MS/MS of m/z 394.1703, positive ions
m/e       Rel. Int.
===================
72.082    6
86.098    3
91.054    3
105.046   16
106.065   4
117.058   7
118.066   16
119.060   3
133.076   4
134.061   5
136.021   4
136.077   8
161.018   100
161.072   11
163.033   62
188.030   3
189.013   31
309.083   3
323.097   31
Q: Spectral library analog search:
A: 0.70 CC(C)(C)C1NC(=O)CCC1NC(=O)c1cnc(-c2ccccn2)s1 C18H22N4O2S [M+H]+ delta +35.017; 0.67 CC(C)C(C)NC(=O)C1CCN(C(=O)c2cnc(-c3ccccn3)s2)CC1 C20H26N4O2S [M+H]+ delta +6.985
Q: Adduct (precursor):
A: [M+H]+
Q: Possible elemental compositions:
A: C14H29F2NO7S (-0.7 ppm), C21H23N5OS (+1.8 ppm), C17H23N5O6 (-4.6 ppm); 102 CHNOPSFCl formulas within 10 ppm
Q: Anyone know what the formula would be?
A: C21H23N5OS
Q: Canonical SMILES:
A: CCN1CCN(c2cccc(NC(=O)c3cnc(-c4ccncc4)s3)c2)CC1
Q: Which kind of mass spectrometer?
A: Bruker timsTOF Pro 2
Q: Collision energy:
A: 60 eV
Q: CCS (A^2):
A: 203.5
